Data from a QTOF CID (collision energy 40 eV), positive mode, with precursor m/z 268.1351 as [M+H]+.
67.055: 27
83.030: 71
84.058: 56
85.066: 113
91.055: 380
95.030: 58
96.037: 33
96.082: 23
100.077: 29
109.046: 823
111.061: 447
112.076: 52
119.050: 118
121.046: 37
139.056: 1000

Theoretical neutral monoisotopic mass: 267.1271
Which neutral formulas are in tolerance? C14H18FNO3 (+2.8 ppm), C10H17N7S (+4.5 ppm), C7H15F2N7O2 (+8.6 ppm); 16 CHNOPSFCl formulas within 10 ppm
Chemical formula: C14H18FNO3
Main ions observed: 139.056 C8H8FO+; 112.076 C6H10NO+; 111.061 C7H8F+; 109.046 C7H6F+; 95.030 C6H4F+; 85.066 C5H9O+; 84.058 C5H8O+; 83.030 C5H4F+
Substructure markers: 109.046 = fluorobenzyl
Give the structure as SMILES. Cc1ccc(F)c(OCC(=O)NCC2CCCO2)c1
